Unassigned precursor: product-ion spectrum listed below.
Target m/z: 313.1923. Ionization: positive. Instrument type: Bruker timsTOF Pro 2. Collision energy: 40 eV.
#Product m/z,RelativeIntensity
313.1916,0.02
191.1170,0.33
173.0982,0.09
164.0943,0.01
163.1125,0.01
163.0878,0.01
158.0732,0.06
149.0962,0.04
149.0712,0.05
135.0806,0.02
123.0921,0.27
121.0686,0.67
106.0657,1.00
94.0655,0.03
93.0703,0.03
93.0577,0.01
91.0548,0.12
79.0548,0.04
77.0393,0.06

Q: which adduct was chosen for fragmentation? [M+H]+. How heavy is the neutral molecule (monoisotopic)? 312.1838. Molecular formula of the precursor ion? C19H25N2O2+. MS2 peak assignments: 191.1170 C11H15N2O+, 173.0982 C12H13O+, 158.0732 C11H10O+, 149.0712 C8H9N2O+, 123.0921 C7H11N2+, 106.0657 C7H8N+, 91.0548 C7H7+, 77.0393 C6H5+. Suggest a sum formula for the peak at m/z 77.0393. C6H5+. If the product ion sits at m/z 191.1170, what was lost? C8H10O. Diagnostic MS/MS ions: 91.0548 = benzyl/tropylium; 77.0393 = phenyl. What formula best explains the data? C19H24N2O2. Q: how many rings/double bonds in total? 9. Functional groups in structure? amide, methoxy, benzene ring, pyridine. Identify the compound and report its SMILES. COc1ccccc1CC(C)CC(=O)NCc1ccc(C)nc1.
